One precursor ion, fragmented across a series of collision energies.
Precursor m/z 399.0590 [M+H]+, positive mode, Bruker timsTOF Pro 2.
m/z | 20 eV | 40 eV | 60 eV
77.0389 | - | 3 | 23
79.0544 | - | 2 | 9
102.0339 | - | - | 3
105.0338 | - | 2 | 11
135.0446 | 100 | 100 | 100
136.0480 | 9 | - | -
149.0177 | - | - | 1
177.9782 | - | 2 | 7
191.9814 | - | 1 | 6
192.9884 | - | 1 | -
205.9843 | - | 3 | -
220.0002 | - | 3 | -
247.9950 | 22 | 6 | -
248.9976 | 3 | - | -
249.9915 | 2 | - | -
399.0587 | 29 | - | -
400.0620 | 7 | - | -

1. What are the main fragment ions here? 247.9950 C10H6N3OS2+, 135.0446 C8H7O2+, 105.0338 C7H5O+, 77.0389 C6H5+
2. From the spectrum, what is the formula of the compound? C18H14N4O3S2
3. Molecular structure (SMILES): O=C(CSc1nnc2sc3ccccc3n12)NCc1ccc2c(c1)OCO2
